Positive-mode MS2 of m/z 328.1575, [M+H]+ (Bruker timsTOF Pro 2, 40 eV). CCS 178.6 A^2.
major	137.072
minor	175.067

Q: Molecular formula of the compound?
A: C17H18FN5O
Q: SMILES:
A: Cc1nn(C)c(C)c1C(=O)NCc1ccn(-c2ccc(F)cc2)n1
